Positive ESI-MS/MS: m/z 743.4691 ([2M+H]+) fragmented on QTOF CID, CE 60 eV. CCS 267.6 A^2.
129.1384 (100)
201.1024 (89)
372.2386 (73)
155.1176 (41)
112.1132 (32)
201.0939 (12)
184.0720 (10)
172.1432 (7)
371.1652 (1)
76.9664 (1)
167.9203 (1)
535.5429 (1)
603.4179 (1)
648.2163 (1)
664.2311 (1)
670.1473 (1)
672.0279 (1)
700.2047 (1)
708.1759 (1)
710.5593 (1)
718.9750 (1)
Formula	C20H29N5O2
Smiles	[nH]1cc(C)n(-c2ccc(C(C)NC(=O)NC3CCN(CCC)C3)cc2)c1=O
